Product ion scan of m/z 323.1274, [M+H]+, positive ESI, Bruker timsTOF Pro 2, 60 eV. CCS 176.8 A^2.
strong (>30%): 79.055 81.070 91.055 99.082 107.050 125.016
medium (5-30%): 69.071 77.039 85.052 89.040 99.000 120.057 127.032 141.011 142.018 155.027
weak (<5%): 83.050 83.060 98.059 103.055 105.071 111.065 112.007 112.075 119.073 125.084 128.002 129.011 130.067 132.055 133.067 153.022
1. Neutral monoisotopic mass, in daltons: 322.1197
2. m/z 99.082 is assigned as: C6H11O+
3. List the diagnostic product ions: 125.016 = chlorobenzyl; 77.039 = phenyl
4. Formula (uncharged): C15H19ClN4O2
5. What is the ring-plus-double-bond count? 8
6. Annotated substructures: benzene ring, aryl chloride
7. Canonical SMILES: Cc1ccc(OCc2nnnn2CC2CCOCC2)c(Cl)c1
